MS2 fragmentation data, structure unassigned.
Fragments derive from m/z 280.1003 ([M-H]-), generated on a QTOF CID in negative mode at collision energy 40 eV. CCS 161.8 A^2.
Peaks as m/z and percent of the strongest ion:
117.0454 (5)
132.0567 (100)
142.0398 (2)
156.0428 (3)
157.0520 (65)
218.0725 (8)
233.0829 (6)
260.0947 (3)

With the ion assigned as [M-H]-, the free molecule has mass 280.1003 + 1.0073 = 281.1076.
Searched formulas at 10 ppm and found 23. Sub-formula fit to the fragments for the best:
C15H12FN5 -0.3 ppm, 98%
C12H13F2N5O -4.4 ppm, 98%
C10H15N7OS +6.0 ppm, 89%
Tied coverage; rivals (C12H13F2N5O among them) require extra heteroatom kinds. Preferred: C15H12FN5, -0.3 ppm, RDBE 12.
Sub-formulas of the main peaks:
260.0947 C15H10N5-, loss of hydrogen fluoride (FH)
218.0725 C14H8N3-, loss of CH3FN2
157.0520 C8H5N4-, loss of C7H6FN
117.0454 C7H5N2-, loss of C8H6FN3
Which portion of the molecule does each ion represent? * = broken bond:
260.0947 *c1ccccc1C1NC(N)=Nc2nc3ccccc3n21
157.0520 *C(N)=Nc1nc2ccccc2n1*
117.0454 *c1nc2ccccc2n1*
The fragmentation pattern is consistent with NC1=Nc2nc3ccccc3n2C(c2ccccc2F)N1, formula C15H12FN5.
